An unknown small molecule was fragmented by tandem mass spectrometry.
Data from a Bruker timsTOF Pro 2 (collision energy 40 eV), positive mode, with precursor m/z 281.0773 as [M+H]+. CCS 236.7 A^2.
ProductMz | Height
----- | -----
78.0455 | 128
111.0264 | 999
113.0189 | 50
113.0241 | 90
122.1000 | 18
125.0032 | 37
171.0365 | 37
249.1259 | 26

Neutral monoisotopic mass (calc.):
280.0704
Which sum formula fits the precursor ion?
C13H17N2OS2+
Peak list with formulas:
111.0264 C6H7S+
State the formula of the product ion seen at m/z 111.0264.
C6H7S+
Neutral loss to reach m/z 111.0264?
C7H10N2OS
Elemental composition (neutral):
C13H16N2OS2
Degree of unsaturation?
7
What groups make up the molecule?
urea, thiophene
Tentative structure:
Cc1ccsc1CNC(=O)NCc1sccc1C
Proposed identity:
1,3-bis[(3-methylthiophen-2-yl)methyl]urea
